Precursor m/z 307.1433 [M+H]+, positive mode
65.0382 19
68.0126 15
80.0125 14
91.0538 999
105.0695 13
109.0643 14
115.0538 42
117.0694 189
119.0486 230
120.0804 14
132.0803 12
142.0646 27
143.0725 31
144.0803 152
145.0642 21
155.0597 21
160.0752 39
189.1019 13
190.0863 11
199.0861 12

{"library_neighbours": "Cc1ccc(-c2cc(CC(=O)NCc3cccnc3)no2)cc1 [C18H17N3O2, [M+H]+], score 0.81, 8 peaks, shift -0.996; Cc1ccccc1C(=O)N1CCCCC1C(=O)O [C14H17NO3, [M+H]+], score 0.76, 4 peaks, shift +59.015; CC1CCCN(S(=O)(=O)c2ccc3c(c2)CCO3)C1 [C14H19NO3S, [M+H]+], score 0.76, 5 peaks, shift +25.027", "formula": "C19H18N2O2", "precursor_ion": "C19H19N2O2+", "fragments": "160.0752 C10H10NO+; 144.0803 C10H10N+; 143.0725 C10H9N+; 119.0486 C8H7O+; 91.0538 C7H7+", "diagnostic_ions": "91.0538 = benzyl/tropylium", "smiles": "c1(CC(=O)NCc2cc(-c3ccc(C)cc3)on2)ccccc1", "instrument": "Orbitrap ID-X", "collision_energy": "60% (normalized)"}
